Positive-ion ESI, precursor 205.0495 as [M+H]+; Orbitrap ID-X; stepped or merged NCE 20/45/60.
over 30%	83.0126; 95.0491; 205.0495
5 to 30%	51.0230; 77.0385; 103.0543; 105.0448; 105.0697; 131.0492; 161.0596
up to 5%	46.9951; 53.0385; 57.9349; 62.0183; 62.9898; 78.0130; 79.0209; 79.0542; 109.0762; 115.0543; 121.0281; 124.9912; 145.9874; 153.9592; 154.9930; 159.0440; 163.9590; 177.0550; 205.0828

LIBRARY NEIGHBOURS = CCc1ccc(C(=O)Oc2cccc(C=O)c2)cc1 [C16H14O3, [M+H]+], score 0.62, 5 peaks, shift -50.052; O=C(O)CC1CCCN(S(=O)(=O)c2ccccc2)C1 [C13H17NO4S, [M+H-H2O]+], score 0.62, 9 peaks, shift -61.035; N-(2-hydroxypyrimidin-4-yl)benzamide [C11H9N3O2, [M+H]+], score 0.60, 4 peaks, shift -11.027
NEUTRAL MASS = 204.0423
CANDIDATE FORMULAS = C11H8O4 (-0.2 ppm), C9H10F2OS (+0.9 ppm), C6H9ClN4O2 (+4.0 ppm), C5H9N4O3P (+4.9 ppm); 5 CHNOPSFCl formulas within 5 ppm
FORMULA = C11H8O4
NEUTRAL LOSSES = CO2 (carbon dioxide) to 161.0596
DIAGNOSTIC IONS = 77.0385 = phenyl
GROUPS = carboxylic acid, benzene ring
SMILES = Cc1c(C(=O)O)oc2ccccc2c1=O
NAME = 3-methyl-4-oxo-4H-chromene-2-carboxylic acid
